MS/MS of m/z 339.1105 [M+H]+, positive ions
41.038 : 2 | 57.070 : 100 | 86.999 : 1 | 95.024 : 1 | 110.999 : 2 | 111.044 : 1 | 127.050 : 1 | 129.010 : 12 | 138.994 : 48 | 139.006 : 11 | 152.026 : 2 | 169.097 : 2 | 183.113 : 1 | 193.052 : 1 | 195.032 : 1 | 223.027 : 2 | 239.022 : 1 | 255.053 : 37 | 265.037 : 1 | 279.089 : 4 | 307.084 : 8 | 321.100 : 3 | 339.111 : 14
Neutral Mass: 338.1033
Candidate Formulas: C16H19ClN2O4 (-0.3 ppm), C9H19ClN8O2S (-2.4 ppm), C12H20FN2O6P (-3.2 ppm), C9H16ClF5N6 (-3.8 ppm), C16H22Cl2F2O (+4.9 ppm); 40 CHNOPSFCl formulas within 5 ppm
Formula: C16H19ClN2O4
Fragments: 255.053 C11H12ClN2O3+; 138.994 C7H4ClO+; 57.070 C4H9+
Diagnostic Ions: 57.070 = butyl cation
Smiles: COC(=O)C1=NN(C(=O)c2cccc(Cl)c2)C(O)(C(C)(C)C)C1
Instrument: Orbitrap ID-X
Collision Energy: merged NCE 15/20/60
